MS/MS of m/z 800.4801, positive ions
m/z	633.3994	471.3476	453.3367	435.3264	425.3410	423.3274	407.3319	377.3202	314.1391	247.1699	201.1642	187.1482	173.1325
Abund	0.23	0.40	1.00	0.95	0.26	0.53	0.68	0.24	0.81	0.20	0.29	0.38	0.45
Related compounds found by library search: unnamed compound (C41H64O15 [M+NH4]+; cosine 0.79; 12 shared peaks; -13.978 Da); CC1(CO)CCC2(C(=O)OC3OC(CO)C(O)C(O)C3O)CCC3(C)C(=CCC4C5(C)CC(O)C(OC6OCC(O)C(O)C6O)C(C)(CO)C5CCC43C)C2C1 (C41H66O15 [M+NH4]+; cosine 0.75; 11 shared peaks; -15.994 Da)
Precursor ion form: [M+NH4]+
What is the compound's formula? C41H66O14
The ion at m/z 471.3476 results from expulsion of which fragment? C11H23NO10
Is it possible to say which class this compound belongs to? Prenol lipids / Terpene glycosides
Molecular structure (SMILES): O1C(CO)C(O)C(O)C(O)C1OC(=O)C12CCC(C)(C)CC1C1=CCC3C4(C)CC(O)C(OC5OCC(O)C(O)C5O)C(C)(CO)C4CCC3(C)C1(C)CC2
Molecule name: 3-Ara-28-Glc-Bayogenin
MS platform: Orbitrap ID-X
Energy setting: 20% (normalized)
